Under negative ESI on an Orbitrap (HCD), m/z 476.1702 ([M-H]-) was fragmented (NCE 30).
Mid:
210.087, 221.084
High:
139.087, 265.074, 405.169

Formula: C22H28ClN5O5
Smiles: CC(C)(C)C(NC(=O)c1ccc(N)c(Cl)c1)C(=O)N1CCCC1C(=O)NC(C#N)CC(=O)O
